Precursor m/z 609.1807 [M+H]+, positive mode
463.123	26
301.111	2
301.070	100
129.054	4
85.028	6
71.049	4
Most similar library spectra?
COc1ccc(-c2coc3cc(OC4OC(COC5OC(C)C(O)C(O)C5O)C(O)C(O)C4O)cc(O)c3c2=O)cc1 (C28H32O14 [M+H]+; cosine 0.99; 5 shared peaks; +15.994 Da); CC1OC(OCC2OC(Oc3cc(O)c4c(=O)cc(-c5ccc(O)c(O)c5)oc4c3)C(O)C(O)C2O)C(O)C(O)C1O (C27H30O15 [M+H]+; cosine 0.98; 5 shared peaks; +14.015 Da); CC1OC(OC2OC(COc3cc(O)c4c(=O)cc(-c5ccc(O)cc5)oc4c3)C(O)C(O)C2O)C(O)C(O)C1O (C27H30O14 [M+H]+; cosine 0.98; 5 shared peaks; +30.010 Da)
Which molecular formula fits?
C28H32O15
Detected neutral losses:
C6H10O4 (an anhydro-deoxyhexose) to 463.123
What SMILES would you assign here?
COc1ccc(-c2cc(=O)c3c(O)cc(OC4OC(COC5OC(C)C(O)C(O)C5O)C(O)C(O)C4O)cc3o2)cc1O
What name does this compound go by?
diosmin
Documented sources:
Citrus reticulata, Citrus deliciosa, Pratia nummularia, Mentha x piperita and others
Instrument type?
Orbitrap ID-X
Which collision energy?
NCE 20
